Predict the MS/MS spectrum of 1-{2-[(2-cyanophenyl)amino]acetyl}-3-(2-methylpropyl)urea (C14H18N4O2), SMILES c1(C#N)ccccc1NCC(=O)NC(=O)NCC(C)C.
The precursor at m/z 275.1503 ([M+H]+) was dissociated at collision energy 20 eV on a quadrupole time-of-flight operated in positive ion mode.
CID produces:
major: 131.0610 [C8H7N2+]
moderate: 157.0975 [C7H13N2O2+], 176.0824 [C9H10N3O+]
minor: 101.0345 [C3H5N2O2+]
